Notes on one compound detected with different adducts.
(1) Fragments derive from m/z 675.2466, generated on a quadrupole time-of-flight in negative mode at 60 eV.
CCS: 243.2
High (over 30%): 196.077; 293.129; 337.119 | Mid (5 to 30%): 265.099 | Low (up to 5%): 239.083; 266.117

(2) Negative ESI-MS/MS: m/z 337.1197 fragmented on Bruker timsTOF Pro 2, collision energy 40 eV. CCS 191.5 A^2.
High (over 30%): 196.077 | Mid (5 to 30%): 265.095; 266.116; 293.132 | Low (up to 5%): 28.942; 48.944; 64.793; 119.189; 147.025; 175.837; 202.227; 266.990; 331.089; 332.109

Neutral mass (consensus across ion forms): 338.1269 from 675.2466 as [2M-H]-; 338.1270 from 337.1197 as [M-H]-
From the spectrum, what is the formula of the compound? C19H18N2O4
Annotate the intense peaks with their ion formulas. from the [M-H]- precursor, 266.116 C17H16NO2-, 265.095 C16H13N2O2-
Output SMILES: O=C(NC1CC(C(=O)O)C1)c1cncc(-c2ccc3c(c2)CCO3)c1
Which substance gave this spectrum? (1s,3s)-3-[5-(2,3-dihydro-1-benzofuran-5-yl)pyridine-3-amido]cyclobutane-1-carboxylic acid
